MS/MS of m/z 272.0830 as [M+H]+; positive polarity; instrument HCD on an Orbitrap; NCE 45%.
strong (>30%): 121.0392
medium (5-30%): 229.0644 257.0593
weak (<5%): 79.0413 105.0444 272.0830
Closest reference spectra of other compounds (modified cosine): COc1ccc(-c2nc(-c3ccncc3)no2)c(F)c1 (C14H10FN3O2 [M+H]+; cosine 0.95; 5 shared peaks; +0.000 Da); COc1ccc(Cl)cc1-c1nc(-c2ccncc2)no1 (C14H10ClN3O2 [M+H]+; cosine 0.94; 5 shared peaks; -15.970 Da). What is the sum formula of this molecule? C14H10FN3O2. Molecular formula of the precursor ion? C14H11FN3O2+. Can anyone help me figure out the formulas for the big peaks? 257.0593 C13H8FN3O2+. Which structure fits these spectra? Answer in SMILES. c1ccc(OC)c(F)c1-c1nc(-c2ccncc2)no1.
